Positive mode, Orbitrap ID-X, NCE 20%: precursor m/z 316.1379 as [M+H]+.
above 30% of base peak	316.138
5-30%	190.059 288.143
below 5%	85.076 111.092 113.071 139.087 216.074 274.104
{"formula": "C13H16F3N5O", "precursor_ion": "C13H17F3N5O+", "fragments": "288.143 C12H17F3N5+; 274.104 C11H13F3N4O+; 190.059 C7H7F3N3+; 111.092 C6H11N2+", "rdbe": "7", "smiles": "Cc1nc(N2CC(N3CCNC(=O)C3)C2)cc(C(F)(F)F)n1"}
